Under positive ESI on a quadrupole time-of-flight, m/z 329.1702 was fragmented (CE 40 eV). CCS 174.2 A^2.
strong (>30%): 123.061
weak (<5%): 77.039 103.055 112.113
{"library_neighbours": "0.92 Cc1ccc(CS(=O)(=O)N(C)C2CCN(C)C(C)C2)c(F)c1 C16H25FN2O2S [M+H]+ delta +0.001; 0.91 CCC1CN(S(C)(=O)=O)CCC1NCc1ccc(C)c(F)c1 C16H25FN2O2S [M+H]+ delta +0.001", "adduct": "[M+H]+", "candidate_formulas": "C9H25FN8S2 (+0.5 ppm), C16H25FN2O2S (+2.6 ppm), C12H25FN2O7 (-5.0 ppm); 42 CHNOPSFCl formulas within 10 ppm", "formula": "C16H25FN2O2S", "smiles": "c1cc(F)c(C)cc1CNC1CCN(S(C)(=O)=O)CC1CC"}
